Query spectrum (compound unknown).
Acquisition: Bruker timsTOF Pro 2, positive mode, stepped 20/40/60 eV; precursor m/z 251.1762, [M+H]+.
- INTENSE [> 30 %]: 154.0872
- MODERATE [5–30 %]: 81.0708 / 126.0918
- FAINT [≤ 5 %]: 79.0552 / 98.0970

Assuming [M+H]+, subtracting the adduct gives 251.1762 - 1.0073 = 250.1689 Da for the neutral.
7 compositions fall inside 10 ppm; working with C14H22N2O2 (+3.2 ppm; RDBE 5).
Here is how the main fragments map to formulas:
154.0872 C8H12NO2+, loss of C6H11N
126.0918 C7H12NO+, loss of C7H11NO
98.0970 C6H12N+, loss of C8H11NO2
81.0708 C6H9+, loss of C8H14N2O2
79.0552 C6H7+, loss of C8H16N2O2
The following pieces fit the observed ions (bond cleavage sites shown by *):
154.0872 *C(=O)CC1CCCCNC1=O
126.0918 *CC1CCCCNC1=O
98.0970 *NC1C=CCCC1
81.0708 *C1C=CCCC1
Confirmed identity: N-(cyclohex-2-en-1-yl)-2-(2-oxoazepan-3-yl)acetamide, C14H22N2O2, O=C(CC1CCCCNC1=O)NC1C=CCCC1
